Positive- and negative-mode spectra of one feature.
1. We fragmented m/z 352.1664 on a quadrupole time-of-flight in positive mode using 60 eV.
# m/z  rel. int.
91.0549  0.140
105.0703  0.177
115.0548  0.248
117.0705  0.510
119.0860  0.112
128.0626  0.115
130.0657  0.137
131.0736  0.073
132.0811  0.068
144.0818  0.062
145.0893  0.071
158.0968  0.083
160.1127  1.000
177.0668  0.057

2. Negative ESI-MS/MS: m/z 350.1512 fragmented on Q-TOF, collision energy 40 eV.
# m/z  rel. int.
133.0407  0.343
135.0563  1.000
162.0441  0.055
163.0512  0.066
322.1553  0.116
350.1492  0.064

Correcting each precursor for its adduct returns 351.1591 from 352.1664 as [M+H]+; 351.1585 from 350.1512 as [M-H]-.
1. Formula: C20H21N3O3
2. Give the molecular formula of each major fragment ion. from the [M-H]- precursor, 322.1553 C19H20N3O2-; 163.0512 C8H7N2O2-; 162.0441 C8H6N2O2-; 135.0563 C7H7N2O-; 133.0407 C7H5N2O-
3. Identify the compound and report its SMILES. CC(C(=O)Nc1cccc2c1OCC(=O)N2)N1CCc2ccccc2C1
